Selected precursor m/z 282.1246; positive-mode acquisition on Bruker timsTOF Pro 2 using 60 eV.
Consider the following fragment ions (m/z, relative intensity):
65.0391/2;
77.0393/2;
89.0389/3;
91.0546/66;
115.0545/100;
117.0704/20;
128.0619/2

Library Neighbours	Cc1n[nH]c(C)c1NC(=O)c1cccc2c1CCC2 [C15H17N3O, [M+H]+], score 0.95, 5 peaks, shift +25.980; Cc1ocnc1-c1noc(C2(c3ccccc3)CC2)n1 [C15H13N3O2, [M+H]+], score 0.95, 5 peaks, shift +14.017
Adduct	[M+H]+
Formula	C16H15N3O2
Rdbe	11
Name	3-[(5-methyl-1,2-oxazol-3-yl)methyl]-5-(1-phenylcyclopropyl)-1,2,4-oxadiazole
Smiles	C1CC1(c1ccccc1)c1nc(Cc2cc(C)on2)no1
